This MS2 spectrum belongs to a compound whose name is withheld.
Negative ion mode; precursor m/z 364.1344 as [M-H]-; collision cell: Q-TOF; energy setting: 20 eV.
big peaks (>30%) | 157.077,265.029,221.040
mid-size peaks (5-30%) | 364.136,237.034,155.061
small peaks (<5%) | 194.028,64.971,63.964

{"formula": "C17H23N3O4S", "smiles": "CC1CCN(S(=O)(=O)NC(Cc2c[nH]c3ccccc23)C(=O)O)CC1", "name": "(2R)-3-(1H-indol-3-yl)-2-{[(4-methylpiperidin-1-yl)sulfonyl]amino}propanoic acid"}
